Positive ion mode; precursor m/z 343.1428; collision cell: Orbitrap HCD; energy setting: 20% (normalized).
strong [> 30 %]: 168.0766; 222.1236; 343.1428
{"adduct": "[M+H]+", "formula": "C14H22N4O4S", "smiles": "Cn1cc(N2CCC(NS(=O)(=O)C3CC3)CC2)c(=O)n(C)c1=O"}
